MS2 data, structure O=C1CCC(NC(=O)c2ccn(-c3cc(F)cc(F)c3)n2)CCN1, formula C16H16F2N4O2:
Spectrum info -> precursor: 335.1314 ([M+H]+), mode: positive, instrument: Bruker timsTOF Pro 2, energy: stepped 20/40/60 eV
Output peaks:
	317.122   100 (C16H15F2N4O+)
	220.068   4 (C11H8F2N3+)
	207.037   74 (C10H5F2N2O+)
	178.034   4 (C9H4F2N2+)
	159.035   9 (C9H4FN2+)
	152.030   13
	132.025   5
	125.021   4
	84.044   14 (C4H6NO+)
CCS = 210.2
